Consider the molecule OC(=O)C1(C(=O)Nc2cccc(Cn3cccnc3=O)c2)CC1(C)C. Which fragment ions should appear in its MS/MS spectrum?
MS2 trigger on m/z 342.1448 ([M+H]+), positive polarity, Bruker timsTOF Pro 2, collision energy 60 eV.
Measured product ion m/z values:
pico 158.097 intens. 6, pico 158.061 intens. 9, pico 146.061 intens. 22, pico 145.089 intens. 5, pico 144.083 intens. 10, pico 132.045 intens. 100, pico 131.073 intens. 7, pico 130.066 intens. 13, pico 106.066 intens. 17, pico 104.050 intens. 15, pico 91.055 intens. 10, pico 77.039 intens. 13.
